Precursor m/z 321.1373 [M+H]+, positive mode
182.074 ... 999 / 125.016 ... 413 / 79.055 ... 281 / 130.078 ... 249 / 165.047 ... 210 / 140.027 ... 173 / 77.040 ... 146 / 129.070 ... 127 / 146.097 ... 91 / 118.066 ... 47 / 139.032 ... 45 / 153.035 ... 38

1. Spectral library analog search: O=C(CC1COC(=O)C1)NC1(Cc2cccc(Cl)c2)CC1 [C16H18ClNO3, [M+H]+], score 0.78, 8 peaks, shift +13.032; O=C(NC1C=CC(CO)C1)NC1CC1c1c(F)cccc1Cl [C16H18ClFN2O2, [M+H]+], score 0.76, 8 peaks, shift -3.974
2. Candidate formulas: C17H21ClN2O2 (+2.7 ppm), C15H17FN4O3 (+4.9 ppm), C12H21FN4O3S (-5.7 ppm), C13H25N2O3PS (-7.3 ppm), C9H18FN8O2P (+8.1 ppm); 50 CHNOPSFCl formulas within 10 ppm
3. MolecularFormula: C17H21ClN2O2
4. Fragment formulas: 182.074 C10H13ClN+; 165.047 C10H10Cl+; 146.097 C10H12N+; 130.078 C10H10+; 129.070 C10H9+; 125.016 C7H6Cl+; 79.055 C6H7+; 77.040 C6H5+
5. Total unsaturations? 8
6. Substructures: alcohol, urea, benzene ring, aryl chloride
7. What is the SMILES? C1C(CO)C=CC1NC(=O)NCC1(c2ccccc2Cl)CC1
8. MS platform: Bruker timsTOF Pro 2
9. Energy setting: 40 eV
10. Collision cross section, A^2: 170.7
